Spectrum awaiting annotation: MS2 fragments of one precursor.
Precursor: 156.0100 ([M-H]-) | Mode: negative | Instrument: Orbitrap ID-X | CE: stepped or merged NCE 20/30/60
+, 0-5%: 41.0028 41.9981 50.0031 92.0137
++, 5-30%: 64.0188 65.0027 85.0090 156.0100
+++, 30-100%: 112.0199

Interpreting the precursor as [M-H]- gives M = 156.0100 + 1.0073, i.e. 157.0173 Da.
Filtering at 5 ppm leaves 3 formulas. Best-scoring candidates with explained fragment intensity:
C4H6F3NS -0.2 ppm, 0%
C3H9Cl2N3 -0.5 ppm, 0%
C6H4FNO3 -1.6 ppm, 100%
C6H4FNO3 explains m/z 112.0199 as C5H3FNO-, a fragment for which C3H9Cl2N3 has no subformula.
Formula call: C6H4FNO3 | -1.6 ppm | RDBE 5
Given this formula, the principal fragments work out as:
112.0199 C5H3FNO-, loss of carbon dioxide (CO2)
64.0188 C4H2N-, loss of C2HFO3
41.9981 CNO-, loss of C5H3FO2; cyanate
Substructure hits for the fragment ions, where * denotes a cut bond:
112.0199 *c1cc(F)c[nH]c1=O
The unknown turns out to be 5-FLUORO-2-HYDROXYNICOTINIC ACID; its formula is C6H4FNO3 and its SMILES is O=C(O)c1cc(F)c[nH]c1=O.
